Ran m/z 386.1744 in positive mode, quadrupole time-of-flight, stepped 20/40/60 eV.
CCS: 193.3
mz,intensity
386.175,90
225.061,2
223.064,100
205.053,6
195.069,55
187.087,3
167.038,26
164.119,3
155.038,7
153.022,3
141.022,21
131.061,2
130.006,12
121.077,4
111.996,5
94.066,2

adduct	[M+H]+
formula	C20H24ClN5O
smiles	O=C(C1CCCN(c2ncccc2Cl)C1)N1CCN(c2ccccn2)CC1
